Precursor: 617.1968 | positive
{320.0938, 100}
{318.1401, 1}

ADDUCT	[2M+Na]+
FORMULA	C14H19NO4S
INSTRUMENT	Bruker timsTOF Pro 2
COLLISION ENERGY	stepped 20/40/60 eV
CCS	242.7
